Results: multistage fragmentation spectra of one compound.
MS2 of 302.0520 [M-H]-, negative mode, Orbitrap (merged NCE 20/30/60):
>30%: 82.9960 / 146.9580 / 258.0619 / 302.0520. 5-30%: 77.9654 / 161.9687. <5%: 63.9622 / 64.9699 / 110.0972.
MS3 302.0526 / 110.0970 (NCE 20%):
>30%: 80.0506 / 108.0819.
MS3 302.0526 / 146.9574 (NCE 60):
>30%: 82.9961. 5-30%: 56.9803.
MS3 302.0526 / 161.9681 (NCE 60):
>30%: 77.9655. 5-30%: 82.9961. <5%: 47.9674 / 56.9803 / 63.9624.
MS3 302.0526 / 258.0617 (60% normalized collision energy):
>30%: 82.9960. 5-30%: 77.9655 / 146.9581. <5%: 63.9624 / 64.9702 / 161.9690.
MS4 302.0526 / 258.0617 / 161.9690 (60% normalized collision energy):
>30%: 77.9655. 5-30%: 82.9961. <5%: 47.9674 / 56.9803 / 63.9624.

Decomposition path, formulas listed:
C12H16NO4S2-, minus C5H4O4S2 gives C7H12N-
C12H16NO4S2-, minus C8H13NO2 gives C4H3O2S2-
C12H16NO4S2-, minus C8H12O2 gives C4H4NO2S2-
C12H16NO4S2-, minus CO2 gives C11H16NO2S2-, minus C7H12 gives C4H4NO2S2-
Question: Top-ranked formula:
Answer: C12H17NO4S2
Question: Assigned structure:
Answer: CC(C)C1(C(=O)O)CCN(S(=O)(=O)c2cccs2)C1
